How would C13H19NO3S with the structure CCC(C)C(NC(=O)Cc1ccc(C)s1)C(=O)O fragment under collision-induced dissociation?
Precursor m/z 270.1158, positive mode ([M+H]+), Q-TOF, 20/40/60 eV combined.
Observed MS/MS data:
s (over 30%): 86.097 [C5H12N+]	111.027 [C6H7S+]	224.111 [C12H18NOS+]
m (5 to 30%): 77.039 [C6H5+]	78.047 [C6H6+]	132.102 [C6H14NO2+]
w (up to 5%): 67.055 [C5H7+]	113.022
Collision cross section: 159.6
